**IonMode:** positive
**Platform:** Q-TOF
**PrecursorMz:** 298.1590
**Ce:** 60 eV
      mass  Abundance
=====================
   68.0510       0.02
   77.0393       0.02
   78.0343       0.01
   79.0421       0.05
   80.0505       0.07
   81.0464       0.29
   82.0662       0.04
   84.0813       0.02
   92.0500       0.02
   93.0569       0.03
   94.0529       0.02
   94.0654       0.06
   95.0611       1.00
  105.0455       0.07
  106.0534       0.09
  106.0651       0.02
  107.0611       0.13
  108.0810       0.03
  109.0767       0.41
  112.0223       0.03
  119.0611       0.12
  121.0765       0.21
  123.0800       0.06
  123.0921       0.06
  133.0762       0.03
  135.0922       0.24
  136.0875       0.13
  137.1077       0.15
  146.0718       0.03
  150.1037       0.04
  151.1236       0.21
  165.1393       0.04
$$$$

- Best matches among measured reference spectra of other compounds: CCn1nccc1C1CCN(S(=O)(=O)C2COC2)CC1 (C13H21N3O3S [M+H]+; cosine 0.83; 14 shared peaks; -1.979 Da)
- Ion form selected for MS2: [M+H]+
- Deduce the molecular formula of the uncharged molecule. C14H23N3O2S
- Write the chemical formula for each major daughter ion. 151.1236 C9H15N2+, 137.1077 C8H13N2+, 135.0922 C8H11N2+, 121.0765 C7H9N2+, 109.0767 C6H9N2+, 107.0611 C6H7N2+, 95.0611 C5H7N2+, 81.0464 C4H5N2+
- Proposed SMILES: CCCn1nccc1C1CCN(S(=O)(=O)C2CC2)CC1
